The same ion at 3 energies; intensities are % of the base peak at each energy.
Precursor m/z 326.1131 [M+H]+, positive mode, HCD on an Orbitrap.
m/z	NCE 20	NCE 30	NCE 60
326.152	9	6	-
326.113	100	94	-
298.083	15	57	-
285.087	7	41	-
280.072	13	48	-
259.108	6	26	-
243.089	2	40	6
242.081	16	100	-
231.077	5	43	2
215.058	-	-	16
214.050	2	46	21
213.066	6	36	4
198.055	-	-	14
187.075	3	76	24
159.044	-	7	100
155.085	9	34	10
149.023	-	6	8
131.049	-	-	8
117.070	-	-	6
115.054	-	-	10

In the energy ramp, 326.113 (C17H16N3O4+) starts as the base peak and 159.044 (C10H7O2+) ends as it.
fragments: 298.083 C15H12N3O4+, 285.087 C15H13N2O4+, 280.072 C15H10N3O3+, 259.108 C14H15N2O3+, 243.089 C14H13NO3+, 242.081 C14H12NO3+, 231.077 C12H11N2O3+, 215.058 C12H9NO3+
formula: C17H15N3O4
smiles: N(N=Cc1ccc(-c2ccc(C(=O)OCC)cc2)o1)C(=O)CC#N
